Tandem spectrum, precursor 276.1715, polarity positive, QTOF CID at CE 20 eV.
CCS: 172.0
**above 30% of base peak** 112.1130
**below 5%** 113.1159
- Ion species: [M+H]+
- What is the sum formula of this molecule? C15H21N3O2
- Elemental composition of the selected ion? C15H22N3O2+
- Annotation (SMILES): Cc1cc(-c2noc(CN3CCC(C)CC3)n2)c(C)o1
- So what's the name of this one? 1-{[3-(2,5-dimethylfuran-3-yl)-1,2,4-oxadiazol-5-yl]methyl}-4-methylpiperidine
